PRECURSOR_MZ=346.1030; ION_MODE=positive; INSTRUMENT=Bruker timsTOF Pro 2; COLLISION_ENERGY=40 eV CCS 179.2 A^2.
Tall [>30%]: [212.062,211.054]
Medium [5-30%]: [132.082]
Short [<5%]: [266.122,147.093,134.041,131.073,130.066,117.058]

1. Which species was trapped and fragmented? [M+H]+
2. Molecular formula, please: C17H16FN3O2S
3. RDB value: 11
4. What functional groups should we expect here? aniline nitrogen; nitrile; sulfonamide; benzene ring; aryl fluoride
5. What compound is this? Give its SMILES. O=S(N)(=O)c1ccc2c(c1)N(Cc1ccc(C#N)cc1F)CCC2
